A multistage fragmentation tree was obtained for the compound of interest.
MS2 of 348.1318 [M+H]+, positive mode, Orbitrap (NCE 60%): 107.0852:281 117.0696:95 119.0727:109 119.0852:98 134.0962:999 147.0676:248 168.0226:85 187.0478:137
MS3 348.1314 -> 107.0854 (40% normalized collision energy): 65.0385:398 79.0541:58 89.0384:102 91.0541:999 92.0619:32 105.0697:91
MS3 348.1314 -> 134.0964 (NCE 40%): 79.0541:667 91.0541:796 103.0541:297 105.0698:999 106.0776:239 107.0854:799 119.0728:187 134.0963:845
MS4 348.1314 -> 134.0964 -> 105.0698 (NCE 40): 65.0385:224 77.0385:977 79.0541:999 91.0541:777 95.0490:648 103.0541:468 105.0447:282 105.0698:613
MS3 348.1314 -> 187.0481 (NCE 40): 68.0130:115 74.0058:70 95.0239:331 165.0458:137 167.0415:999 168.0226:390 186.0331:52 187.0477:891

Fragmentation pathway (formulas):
C18H17F3N3O+ -(C10H6F3N3O)-> C8H11+
C18H17F3N3O+ -(C9H5F3N2O)-> C9H12N+ -(CH3N)-> C8H9+
C18H17F3N3O+ -(C10H11NO)-> C8H6F3N2+
Candidate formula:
C18H16F3N3O
Structure, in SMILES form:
Cc1cc(C)cc(NC(=O)Cn2c(C(F)(F)F)nc3ccccc32)c1
